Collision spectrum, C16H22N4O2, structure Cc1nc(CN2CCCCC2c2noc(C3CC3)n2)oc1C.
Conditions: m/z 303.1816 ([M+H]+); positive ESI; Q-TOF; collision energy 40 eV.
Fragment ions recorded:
206.1294 6
193.1333 6
138.1030 3
110.0602 100
96.0808 5
84.0807 31
69.0334 7
